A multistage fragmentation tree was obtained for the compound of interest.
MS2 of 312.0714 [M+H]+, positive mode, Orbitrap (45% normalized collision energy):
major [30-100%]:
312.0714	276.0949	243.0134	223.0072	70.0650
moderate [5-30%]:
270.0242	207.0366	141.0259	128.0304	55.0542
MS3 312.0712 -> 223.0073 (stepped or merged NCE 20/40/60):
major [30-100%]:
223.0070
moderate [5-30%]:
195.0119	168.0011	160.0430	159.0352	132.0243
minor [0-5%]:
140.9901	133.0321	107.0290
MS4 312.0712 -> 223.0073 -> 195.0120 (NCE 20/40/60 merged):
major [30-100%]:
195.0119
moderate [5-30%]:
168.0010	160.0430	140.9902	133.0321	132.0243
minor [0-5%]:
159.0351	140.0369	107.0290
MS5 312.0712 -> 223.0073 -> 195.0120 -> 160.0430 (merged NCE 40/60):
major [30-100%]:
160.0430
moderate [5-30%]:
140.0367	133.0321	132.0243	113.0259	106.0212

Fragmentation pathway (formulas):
C14H13ClF2N3O+ -(C4H8FN)-> C10H5ClFN2O+ -(CO)-> C9H5ClFN2+ -(Cl)-> C9H5FN2+
1. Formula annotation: C14H12ClF2N3O
2. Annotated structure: O=c1c(Cl)c(N2CCCC2)cnn1-c1ccc(F)cc1F
